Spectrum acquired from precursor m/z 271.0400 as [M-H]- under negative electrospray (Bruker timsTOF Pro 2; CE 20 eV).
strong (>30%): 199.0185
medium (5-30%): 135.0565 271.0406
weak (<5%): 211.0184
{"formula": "C10H12N2O5S", "precursor_ion": "C10H11N2O5S-", "fragments": "199.0185 C7H7N2O3S-", "smiles": "NC(=O)c1ccc(S(=O)(=O)NCCC(=O)O)cc1", "name": "3-(4-carbamoylbenzenesulfonamido)propanoic acid"}
